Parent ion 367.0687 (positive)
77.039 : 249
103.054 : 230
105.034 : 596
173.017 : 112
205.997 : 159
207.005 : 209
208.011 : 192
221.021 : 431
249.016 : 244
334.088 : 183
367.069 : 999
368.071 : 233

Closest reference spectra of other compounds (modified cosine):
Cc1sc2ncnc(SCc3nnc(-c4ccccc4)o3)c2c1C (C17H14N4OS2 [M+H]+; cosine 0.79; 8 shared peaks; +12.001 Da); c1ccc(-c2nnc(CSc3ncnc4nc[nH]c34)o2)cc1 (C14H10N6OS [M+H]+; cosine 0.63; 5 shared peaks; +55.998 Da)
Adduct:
[M+H]+
Candidate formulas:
C18H6N8O2 (+0.1 ppm), C18H14N4OS2 (+1.4 ppm), C12H18F4O4S2 (+8.6 ppm), C12H21Cl2FO7 (-9.3 ppm); 159 CHNOPSFCl formulas within 10 ppm
What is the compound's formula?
C18H14N4OS2
Exercise: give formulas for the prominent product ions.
221.021 C10H9N2S2+; 207.005 C9H7N2S2+; 77.039 C6H5+
Are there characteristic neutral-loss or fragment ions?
77.039 = phenyl
Structure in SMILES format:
c1ccc(-c2nnc(CSc3ncnc4sc5c(c34)CCC5)o2)cc1
MS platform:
Bruker timsTOF Pro 2
Energy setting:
stepped 20/40/60 eV
Collision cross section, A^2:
186.7
